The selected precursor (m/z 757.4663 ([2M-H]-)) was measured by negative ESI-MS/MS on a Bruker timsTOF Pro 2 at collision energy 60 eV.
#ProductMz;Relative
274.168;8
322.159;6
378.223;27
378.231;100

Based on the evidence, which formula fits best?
C22H29N5O
Determine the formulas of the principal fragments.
378.231 C22H28N5O-, 274.168 C14H20N5O-
RDBE:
11
Structure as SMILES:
CCCCN(C(=O)c1cc(-c2c(C)nn(C)c2C)n[nH]1)C(C)c1ccccc1
Compound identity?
N-butyl-1',3',5'-trimethyl-N-(1-phenylethyl)-1H,1'H-[3,4'-bipyrazole]-5-carboxamide
